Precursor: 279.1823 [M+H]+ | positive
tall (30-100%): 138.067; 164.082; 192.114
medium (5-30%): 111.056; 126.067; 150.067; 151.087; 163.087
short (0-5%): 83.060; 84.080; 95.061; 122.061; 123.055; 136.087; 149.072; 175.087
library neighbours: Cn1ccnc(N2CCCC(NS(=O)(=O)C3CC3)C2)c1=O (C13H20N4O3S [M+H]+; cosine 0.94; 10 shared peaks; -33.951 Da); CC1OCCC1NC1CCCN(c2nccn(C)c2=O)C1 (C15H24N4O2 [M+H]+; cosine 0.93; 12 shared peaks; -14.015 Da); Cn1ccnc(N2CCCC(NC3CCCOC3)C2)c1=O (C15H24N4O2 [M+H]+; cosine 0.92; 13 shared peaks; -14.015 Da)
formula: C14H22N4O2
fragments: 192.114 C10H14N3O+; 164.082 C8H10N3O+; 163.087 C9H11N2O+; 151.087 C8H11N2O+; 150.067 C7H8N3O+; 138.067 C6H8N3O+; 126.067 C5H8N3O+; 111.056 C5H7N2O+
smiles: Cn1ccnc(N2CCCC(NC3CCOC3)C2)c1=O
instrument: Bruker timsTOF Pro 2
collision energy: 40 eV
ccs: 162.3
